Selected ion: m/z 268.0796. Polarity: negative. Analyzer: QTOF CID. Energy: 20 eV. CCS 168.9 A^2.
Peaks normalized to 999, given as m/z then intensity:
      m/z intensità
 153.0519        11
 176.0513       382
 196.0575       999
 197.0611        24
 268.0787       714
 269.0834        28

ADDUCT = [M-H]-
FORMULA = C13H13F2NO3
PRECURSOR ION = C13H12F2NO3-
FRAGMENTS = 196.0575 C10H8F2NO-; 176.0513 C10H7FNO-
GROUPS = carboxylic acid, amide, benzene ring, aryl fluoride
SMILES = O=C(O)CCNC(=O)C1CC1c1cc(F)ccc1F
NAME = 3-{[2-(2,5-difluorophenyl)cyclopropyl]formamido}propanoic acid
